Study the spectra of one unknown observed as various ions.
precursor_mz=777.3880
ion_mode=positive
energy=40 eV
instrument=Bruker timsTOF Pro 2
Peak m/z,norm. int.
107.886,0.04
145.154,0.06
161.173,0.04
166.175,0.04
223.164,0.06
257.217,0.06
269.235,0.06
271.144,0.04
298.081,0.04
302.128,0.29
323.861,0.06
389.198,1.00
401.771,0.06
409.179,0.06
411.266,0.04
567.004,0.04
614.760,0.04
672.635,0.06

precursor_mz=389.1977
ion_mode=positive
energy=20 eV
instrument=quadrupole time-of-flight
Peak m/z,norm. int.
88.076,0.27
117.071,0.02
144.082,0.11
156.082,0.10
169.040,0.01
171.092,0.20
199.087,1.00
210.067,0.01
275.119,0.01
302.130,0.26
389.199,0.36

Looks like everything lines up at 388.1904 from 777.3880 as [2M+H]+, 388.1904 from 389.1977 as [M+H]+ neutral.
{"formula": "C23H24N4O2", "fragments": "from the [M+H]+ precursor, 302.130 C19H16N3O+, 171.092 C11H11N2+, 156.082 C11H10N+, 144.082 C10H10N+, 88.076 C4H10NO+", "smiles": "N(CC(c1ccc(C)cc1)N1CCOCC1)c1oc(-c2ccccc2)nc1C#N"}
